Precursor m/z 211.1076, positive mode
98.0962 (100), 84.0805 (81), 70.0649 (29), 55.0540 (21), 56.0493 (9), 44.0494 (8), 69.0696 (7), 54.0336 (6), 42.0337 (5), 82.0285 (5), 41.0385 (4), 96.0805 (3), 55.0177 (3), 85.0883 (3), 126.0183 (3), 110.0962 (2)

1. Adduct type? [M+H]+
2. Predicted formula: C10H14N2O3
3. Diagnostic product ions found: 84.0805 = tetrahydropyridinium (piperidine type)
4. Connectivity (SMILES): O=C(O)c1cc(CN2CCCCC2)on1
5. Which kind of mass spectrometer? Orbitrap ID-X
6. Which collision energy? 60% (normalized)
